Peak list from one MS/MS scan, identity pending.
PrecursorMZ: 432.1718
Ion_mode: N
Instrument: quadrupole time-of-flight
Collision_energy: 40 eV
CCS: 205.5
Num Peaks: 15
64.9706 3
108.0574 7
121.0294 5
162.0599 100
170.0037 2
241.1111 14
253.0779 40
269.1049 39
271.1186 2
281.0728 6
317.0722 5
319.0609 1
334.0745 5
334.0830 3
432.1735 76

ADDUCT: [M-H]-
FORMULA: C20H27N5O4S
SMILES: COc1ccc(C(=O)NCc2nnc3n2CCC3)cc1S(=O)(=O)N1CCCCC1C
NAME: 4-methoxy-3-[(2-methylpiperidin-1-yl)sulfonyl]-N-({5H,6H,7H-pyrrolo[2,1-c][1,2,4]triazol-3-yl}methyl)benzamide
